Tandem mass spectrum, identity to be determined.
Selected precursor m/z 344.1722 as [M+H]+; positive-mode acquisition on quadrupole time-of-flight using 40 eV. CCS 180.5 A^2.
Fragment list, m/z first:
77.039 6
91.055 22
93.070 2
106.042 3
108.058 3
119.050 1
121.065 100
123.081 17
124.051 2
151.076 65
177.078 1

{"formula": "C17H21N5O3", "smiles": "COc1ccc(OC)c(CNC(=O)Nc2cc(C)n(CCC#N)n2)c1"}
